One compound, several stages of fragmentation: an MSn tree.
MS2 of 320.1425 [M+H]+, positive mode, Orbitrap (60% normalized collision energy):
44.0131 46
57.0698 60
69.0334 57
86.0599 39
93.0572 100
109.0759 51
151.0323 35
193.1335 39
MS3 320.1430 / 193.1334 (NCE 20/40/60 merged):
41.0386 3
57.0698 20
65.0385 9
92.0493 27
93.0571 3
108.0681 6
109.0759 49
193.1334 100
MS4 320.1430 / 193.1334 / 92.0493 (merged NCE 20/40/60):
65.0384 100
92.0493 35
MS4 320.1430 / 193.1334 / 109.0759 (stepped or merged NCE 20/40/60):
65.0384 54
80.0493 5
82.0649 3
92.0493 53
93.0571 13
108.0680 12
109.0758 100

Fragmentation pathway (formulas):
C16H22N3O2S+, minus C5H5NOS gives C11H17N2O+, minus C5H11NO gives C6H6N+
C16H22N3O2S+, minus C5H5NOS gives C11H17N2O+, minus C5H8O gives C6H9N2+
1. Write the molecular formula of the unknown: C16H21N3O2S
2. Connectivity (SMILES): CC(C)CC(=O)Nc1ccc(NC(=S)NC(=O)C2CC2)cc1
3. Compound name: N-({4-[(3-methylbutanoyl)amino]phenyl}carbamothioyl)cyclopropanecarboxamide
